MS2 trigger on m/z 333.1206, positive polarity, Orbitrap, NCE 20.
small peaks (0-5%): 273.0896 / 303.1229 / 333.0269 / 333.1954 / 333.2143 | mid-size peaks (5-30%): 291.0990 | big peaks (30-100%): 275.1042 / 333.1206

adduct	[M+H]+
formula	C16H12N8O
smiles	c1(-c2nc3cnccc3n2-c2ccc3nc(C)[nH]c3c2)nonc1N
